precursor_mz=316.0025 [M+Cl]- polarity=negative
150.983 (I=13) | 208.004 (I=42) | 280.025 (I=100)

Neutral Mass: 281.0333
Formula: C10H10F3NO3S
Fragments: 280.025 C10H9F3NO3S-, 150.983 C5H2F3S-
Smiles: CN(CCC(=O)O)C(=O)c1ccsc1C(F)(F)F
Instrument: Orbitrap ID-X
Collision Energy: NCE 20
